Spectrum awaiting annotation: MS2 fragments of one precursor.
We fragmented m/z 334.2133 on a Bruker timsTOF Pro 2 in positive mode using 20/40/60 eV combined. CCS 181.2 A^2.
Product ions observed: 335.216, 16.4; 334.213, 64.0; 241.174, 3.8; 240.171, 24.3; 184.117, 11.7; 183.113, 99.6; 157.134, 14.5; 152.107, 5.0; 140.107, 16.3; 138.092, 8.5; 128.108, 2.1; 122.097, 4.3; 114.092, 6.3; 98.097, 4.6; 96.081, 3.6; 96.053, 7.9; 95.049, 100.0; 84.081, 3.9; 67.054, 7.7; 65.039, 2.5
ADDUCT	[M+H]+
NEUTRAL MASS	333.2052
PRECURSOR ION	C18H28N3O3+
FRAGMENTS	240.171 C12H22N3O2+; 183.113 C9H15N2O2+; 157.134 C8H17N2O+; 140.107 C8H14NO+; 95.049 C6H7O+
FORMULA	C18H27N3O3
RDBE	7
SMILES	CC(c1ccco1)N(C(=O)NCC1CN2CCCC2CO1)C1CC1
